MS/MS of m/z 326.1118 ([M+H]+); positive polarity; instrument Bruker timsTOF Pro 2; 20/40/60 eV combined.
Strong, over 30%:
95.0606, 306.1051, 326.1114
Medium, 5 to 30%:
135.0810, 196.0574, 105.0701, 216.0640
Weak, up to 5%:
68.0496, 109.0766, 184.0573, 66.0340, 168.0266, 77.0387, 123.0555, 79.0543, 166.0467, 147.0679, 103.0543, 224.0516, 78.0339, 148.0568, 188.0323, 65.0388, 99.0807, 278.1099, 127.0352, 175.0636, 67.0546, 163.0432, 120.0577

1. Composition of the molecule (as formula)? C15H14F3N3O2
2. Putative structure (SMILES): Cc1ccn(CC(=O)N2CCOc3ccc(C(F)(F)F)cc32)n1
3. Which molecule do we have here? 2-(3-methyl-1H-pyrazol-1-yl)-1-[6-(trifluoromethyl)-3,4-dihydro-2H-1,4-benzoxazin-4-yl]ethan-1-one
